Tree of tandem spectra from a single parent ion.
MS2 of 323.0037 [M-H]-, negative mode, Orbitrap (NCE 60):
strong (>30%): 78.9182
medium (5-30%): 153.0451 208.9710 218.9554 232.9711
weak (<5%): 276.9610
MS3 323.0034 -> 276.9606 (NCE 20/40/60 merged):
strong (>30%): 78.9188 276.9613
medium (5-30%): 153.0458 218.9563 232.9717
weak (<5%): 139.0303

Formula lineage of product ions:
C13H12BrN2O3- -(C2H6O)-> C11H6BrN2O2-
{"formula": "C13H13BrN2O3", "smiles": "CCOC(=O)c1[nH]c2ccc(Br)cc2c1NC(C)=O"}
